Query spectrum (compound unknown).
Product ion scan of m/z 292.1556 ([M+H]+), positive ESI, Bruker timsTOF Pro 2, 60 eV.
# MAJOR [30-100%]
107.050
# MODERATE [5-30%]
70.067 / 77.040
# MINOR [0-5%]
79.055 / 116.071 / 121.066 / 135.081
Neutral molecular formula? C16H21NO4
Functional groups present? carboxylic acid; amide; benzene ring; pyrrolidine
Structure, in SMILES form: CCOc1ccc(CCC(=O)N2CCCC2C(=O)O)cc1
